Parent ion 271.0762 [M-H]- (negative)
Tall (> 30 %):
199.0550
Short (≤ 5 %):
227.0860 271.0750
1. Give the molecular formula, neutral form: C11H16N2O4S
2. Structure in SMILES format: CCn1cc(S(=O)(=O)NCC2CC2)cc1C(=O)O
3. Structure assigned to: 4-[(cyclopropylmethyl)sulfamoyl]-1-ethyl-1H-pyrrole-2-carboxylic acid
4. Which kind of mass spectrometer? Bruker timsTOF Pro 2
5. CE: 20 eV
6. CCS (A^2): 164.4
